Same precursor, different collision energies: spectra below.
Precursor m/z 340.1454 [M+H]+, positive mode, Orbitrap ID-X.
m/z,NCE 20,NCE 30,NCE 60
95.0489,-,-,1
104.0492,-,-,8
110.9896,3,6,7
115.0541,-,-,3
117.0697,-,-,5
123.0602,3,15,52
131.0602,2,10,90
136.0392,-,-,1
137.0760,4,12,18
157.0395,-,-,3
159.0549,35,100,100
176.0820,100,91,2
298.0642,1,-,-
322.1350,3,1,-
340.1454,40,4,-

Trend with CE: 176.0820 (C9H10N3O+) dominant early, 159.0549 (C9H7N2O+) dominant late.
fragments	176.0820 C9H10N3O+; 159.0549 C9H7N2O+; 137.0760 C9H10F+; 131.0602 C8H7N2+; 123.0602 C8H8F+
formula	C19H18FN3O2
smiles	Cc1cc(CCC(=O)NCc2nccnc2-c2ccoc2)ccc1F
